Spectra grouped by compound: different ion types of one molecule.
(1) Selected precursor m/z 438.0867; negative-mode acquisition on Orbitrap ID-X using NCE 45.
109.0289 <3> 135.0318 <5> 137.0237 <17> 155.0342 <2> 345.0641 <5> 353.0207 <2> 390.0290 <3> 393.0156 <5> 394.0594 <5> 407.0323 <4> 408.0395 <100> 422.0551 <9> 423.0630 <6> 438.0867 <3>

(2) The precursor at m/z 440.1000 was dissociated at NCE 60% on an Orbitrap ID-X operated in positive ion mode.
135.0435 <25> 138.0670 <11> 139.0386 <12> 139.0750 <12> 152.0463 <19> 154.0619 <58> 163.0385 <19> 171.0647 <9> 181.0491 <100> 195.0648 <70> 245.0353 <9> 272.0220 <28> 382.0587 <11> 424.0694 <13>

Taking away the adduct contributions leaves 439.0940 from 438.0867 as [M-H]-; 439.0927 from 440.1000 as [M+H]+.
Molecular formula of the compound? C22H18ClN3O5. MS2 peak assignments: from the [M+H]+ precursor, 272.0220 C13H7ClN3O2+; 195.0648 C10H11O4+; 181.0491 C9H9O4+; 163.0385 C9H7O3+; 135.0435 C8H7O2+. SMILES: COc1cc(C(=O)Nc2ccc(Cl)c(-c3nc4ncccc4o3)c2)cc(OC)c1OC. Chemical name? N-(4-chloro-3-[1,3]oxazolo[4,5-b]pyridin-2-ylphenyl)-3,4,5-trimethoxybenzamide.
